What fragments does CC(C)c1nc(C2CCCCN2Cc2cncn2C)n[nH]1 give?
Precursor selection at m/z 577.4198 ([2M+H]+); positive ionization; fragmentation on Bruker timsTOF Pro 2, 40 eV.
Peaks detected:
95.061,"16"|193.146,"18"|207.160,"35"|289.214,"100"
